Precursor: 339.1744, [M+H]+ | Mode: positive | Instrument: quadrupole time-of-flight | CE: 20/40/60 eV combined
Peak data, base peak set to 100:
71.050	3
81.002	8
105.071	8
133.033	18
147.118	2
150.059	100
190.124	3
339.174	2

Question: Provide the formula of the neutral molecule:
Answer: C17H26N2O3S
Question: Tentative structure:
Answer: Cc1ccc(C(C)(C)CNC(=O)NCC2(S(C)(=O)=O)CC2)cc1
